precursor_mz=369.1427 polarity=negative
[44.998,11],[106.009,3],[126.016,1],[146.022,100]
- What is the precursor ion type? [M+HCOO]-
- Possible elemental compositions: C15H16N8O (-0.6 ppm), C17H19F3N2O (-1.4 ppm), C12H22F2N4O2S (+4.1 ppm); 21 CHNOPSFCl formulas within 5 ppm
- Based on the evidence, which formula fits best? C17H19F3N2O
- Formula, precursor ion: C18H20F3N2O3-
- Identify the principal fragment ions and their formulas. 146.022 C6H3F3N-
- Double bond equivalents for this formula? 8
- Give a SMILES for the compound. O=C(Nc1ccc(F)c(F)c1F)NC12CC3CC(CC(C3)C1)C2
- Instrument: Orbitrap ID-X
- CE: 60% (normalized)
